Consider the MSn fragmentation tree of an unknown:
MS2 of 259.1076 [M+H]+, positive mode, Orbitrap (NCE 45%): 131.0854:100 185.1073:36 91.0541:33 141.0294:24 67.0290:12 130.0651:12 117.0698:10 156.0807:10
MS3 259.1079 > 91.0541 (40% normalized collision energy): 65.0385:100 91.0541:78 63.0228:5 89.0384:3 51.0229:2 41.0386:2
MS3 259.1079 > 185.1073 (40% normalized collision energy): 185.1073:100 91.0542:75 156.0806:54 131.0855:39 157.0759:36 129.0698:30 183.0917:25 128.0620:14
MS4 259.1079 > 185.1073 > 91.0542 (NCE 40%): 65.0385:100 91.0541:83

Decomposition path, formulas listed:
C14H15N2O3+ -(C7H8N2O3)-> C7H7+
C14H15N2O3+ -(C2H2O3)-> C12H13N2+ -(C5H6N2)-> C7H7+
Formula	C14H14N2O3
Smiles	O=C(O)c1coc(N2CCC(c3ccccc3)C2)n1
